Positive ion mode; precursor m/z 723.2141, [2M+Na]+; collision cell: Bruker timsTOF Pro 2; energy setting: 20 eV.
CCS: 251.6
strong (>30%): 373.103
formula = C17H22N2O2S2
precursor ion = C34H44N4NaO4S4+
